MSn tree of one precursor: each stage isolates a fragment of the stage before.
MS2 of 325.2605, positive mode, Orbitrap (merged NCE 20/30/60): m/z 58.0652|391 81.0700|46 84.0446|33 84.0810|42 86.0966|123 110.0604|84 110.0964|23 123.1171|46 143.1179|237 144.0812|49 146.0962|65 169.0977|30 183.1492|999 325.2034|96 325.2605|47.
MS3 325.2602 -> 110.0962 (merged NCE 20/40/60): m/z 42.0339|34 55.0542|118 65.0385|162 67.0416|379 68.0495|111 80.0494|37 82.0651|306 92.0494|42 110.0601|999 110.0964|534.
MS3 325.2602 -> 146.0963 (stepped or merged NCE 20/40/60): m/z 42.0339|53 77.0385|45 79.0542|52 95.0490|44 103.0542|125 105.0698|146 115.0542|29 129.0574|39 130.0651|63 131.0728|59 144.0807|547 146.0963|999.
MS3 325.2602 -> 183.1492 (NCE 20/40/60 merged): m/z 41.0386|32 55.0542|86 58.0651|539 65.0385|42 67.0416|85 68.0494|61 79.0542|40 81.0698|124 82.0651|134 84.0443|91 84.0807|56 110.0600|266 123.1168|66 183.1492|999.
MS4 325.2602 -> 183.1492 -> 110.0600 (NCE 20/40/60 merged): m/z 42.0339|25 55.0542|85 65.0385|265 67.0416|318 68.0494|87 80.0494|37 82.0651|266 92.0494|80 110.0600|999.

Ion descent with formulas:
C17H33N4O2+ -(C10H21N3O2)-> C7H12N+
C17H33N4O2+ -(C7H14N2O)-> C10H19N2O+ -(C4H11N)-> C6H8NO+
{"adduct": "[M+H]+", "formula": "C17H32N4O2", "smiles": "CC1(C)CC(NC(=O)NCC(=O)N2CCCCC2)CC(C)(C)N1"}
